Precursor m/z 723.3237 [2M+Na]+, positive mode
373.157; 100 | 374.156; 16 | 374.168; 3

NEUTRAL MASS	350.1664
FORMULA	C18H26N2O3S
INSTRUMENT	Bruker timsTOF Pro 2
COLLISION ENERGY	60 eV
CCS	248.1
